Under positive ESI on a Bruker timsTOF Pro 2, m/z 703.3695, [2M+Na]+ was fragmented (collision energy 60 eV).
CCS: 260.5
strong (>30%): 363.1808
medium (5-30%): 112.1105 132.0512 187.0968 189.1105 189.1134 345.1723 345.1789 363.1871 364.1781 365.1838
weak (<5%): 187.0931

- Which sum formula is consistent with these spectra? C19H24N4O2
- Fragment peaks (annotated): 189.1134 C10H13N4+, 189.1105 C8H14N4Na+
- What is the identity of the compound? 2-(2,3-dihydro-1H-inden-5-yloxy)-1-[4-(4-methyl-4H-1,2,4-triazol-3-yl)piperidin-1-yl]ethan-1-one
- Propose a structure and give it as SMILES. c1cc(OCC(=O)N2CCC(c3nncn3C)CC2)cc2c1CCC2
